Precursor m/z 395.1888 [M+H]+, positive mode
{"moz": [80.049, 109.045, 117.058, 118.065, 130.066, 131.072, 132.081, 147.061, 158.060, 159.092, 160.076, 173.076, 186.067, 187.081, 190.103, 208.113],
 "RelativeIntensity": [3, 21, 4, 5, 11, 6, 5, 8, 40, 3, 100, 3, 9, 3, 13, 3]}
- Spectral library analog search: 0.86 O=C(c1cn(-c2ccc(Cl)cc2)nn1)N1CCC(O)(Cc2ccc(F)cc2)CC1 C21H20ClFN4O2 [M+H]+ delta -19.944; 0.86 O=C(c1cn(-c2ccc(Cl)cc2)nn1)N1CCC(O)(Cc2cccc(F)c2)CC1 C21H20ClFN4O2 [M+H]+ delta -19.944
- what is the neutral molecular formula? C22H23FN4O2
- Any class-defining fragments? 109.045 = fluorobenzyl
- Ring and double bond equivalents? 13
- Detected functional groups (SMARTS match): amide, alcohol, benzene ring, piperidine, aryl fluoride
- SMILES: Cc1ccc(-n2cc(C(=O)N3CCC(O)(Cc4ccc(F)cc4)CC3)nn2)cc1
- MS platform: Bruker timsTOF Pro 2
- Collision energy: 40 eV
- Collision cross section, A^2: 202.0
